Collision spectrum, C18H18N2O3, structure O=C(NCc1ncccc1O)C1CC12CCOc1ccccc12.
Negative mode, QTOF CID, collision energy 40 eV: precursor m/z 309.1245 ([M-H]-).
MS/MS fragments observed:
Peak m/z|Rel. Int. (%)
202.085|5
159.081|100
157.067|9
143.050|3
133.066|4
123.057|13
